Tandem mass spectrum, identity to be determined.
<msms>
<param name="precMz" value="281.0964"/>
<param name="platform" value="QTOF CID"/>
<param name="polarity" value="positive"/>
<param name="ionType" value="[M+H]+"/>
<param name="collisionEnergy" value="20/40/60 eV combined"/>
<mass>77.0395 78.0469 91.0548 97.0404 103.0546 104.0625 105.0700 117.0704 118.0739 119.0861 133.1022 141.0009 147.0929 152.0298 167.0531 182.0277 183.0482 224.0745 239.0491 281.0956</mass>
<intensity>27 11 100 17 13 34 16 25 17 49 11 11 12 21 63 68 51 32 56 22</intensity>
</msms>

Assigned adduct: [M+H]+. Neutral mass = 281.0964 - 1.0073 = 280.0891 Da.
At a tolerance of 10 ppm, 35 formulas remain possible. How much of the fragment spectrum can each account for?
C11H10F2N6O +2.5 ppm, 81%
C13H16N2O3S +3.4 ppm, 100%
C7H17N6O2PS +7.1 ppm, 100%
C10H14F2N2O5 +7.3 ppm, 81%
Rather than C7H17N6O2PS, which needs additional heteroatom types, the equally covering C13H16N2O3S is selected (+3.4 ppm, RDBE 7).
Main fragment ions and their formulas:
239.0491 C10H11N2O3S+, loss of propene (C3H6)
183.0482 C9H11O2S+, loss of C4H6N2O
167.0531 C9H11OS+, loss of C4H6N2O2
152.0298 C8H8OS+, loss of C5H9N2O2
119.0861 C9H11+, loss of C4H6N2O3S
117.0704 C9H9+, loss of C4H8N2O3S
104.0625 C8H8+, loss of C5H9N2O3S
91.0548 C7H7+, loss of C6H10N2O3S; benzyl/tropylium
77.0395 C6H5+, loss of C7H12N2O3S; phenyl
Final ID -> Cc1nonc1CS(=O)(=O)c1ccc(C(C)C)cc1 | C13H16N2O3S
